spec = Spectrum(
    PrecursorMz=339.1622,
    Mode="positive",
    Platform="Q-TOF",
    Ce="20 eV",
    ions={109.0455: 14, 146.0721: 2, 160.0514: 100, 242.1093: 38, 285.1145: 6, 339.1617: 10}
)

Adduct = [M+H]+
Formula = C19H19FN4O
Fragments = 285.1145 C15H14FN4O+, 160.0514 C8H6N3O+, 109.0455 C7H6F+
Diagnostic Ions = 109.0455 = fluorobenzyl
Smiles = Cc1ccn2ncc(C(=O)N(Cc3ccc(F)cc3)CC3CC3)c2n1
